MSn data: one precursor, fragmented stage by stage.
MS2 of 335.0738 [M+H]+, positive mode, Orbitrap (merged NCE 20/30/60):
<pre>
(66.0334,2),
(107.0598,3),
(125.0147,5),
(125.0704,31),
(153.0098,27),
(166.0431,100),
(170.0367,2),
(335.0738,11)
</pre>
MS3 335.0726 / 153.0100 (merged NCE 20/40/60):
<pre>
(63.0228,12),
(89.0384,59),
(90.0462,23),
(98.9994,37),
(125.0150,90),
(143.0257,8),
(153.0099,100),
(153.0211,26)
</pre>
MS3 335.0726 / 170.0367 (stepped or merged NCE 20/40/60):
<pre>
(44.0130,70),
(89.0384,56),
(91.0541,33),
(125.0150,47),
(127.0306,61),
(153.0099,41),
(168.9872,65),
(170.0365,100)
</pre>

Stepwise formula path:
C15H16ClN4OS+, minus C7H10N4S gives C8H6ClO+
C15H16ClN4OS+, minus C7H7N3S gives C8H9ClNO+
Molecular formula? C15H15ClN4OS. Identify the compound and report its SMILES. Cc1ccc(C(=O)NC(=S)Nc2nc(C)cc(C)n2)c(Cl)c1.
